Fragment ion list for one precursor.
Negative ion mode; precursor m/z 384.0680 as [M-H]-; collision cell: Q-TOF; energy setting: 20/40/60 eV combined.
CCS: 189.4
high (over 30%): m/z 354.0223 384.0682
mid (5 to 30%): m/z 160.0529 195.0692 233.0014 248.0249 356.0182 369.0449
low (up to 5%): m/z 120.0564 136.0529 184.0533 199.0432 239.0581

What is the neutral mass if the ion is [M-H]-? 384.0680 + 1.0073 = 385.0753 Da.
Candidate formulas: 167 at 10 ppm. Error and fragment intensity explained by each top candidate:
C15H14ClF2N5O3 -0.1 ppm, 97%
C14H14F2N5O4P +0.3 ppm, 97%
C17H20ClNO5S +0.5 ppm, 97%
C20H17Cl2N3O +1.1 ppm, 97%
C13H10F3N7O4 +1.7 ppm, 97%
Equally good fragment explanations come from C17H20ClNO5S and C20H17Cl2N3O. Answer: C17H20ClNO5S, with +0.5 ppm error and RDBE 8.
With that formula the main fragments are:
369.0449 C16H16ClNO5S-, loss of a methyl radical (CH3)
354.0223 C15H13ClNO5S-, loss of C2H6
160.0529 C7H11ClNO-, loss of C10H8O4S
Fragment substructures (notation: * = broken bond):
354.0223 *c1cc(S(=O)(=O)Nc2cc(OC)c(Cl)cc2OC)ccc1OC
Thus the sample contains N-(4-chloro-2,5-dimethoxyphenyl)-3-ethyl-4-methoxybenzene-1-sulfonamide (C17H20ClNO5S), drawn as CCc1cc(S(=O)(=O)Nc2cc(OC)c(Cl)cc2OC)ccc1OC.
